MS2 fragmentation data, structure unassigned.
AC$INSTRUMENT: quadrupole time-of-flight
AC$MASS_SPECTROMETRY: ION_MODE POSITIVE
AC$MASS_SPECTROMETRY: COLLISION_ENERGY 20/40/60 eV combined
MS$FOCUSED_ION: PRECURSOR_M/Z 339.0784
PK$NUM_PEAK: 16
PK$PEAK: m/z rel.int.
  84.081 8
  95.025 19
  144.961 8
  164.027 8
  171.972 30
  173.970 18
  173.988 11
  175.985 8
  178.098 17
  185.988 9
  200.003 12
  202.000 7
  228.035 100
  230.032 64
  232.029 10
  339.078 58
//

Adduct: [M+H]+
Formula: C15H16Cl2N4O
Smiles: O=C(NC1CCCN(c2ccc(Cl)cc2Cl)C1)c1cc[nH]n1
